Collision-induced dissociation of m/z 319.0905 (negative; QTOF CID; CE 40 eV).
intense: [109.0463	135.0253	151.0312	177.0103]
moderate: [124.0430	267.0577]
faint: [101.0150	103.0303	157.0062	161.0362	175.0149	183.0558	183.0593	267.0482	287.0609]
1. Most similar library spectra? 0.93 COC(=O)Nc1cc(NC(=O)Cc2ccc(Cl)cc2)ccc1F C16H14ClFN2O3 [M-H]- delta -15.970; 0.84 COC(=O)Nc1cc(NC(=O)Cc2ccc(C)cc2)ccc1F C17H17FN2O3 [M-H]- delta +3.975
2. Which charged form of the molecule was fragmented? [M-H]-
3. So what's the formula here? C16H14F2N2O3
4. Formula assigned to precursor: C16H13F2N2O3-
5. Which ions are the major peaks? 177.0103 C8H2FN2O2-, 135.0253 C8H4FO-, 109.0463 C7H6F-
6. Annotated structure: c1(F)ccc(CC(=O)Nc2ccc(F)c(NC(=O)OC)c2)cc1
7. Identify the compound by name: methyl N-{2-fluoro-5-[2-(4-fluorophenyl)acetamido]phenyl}carbamate
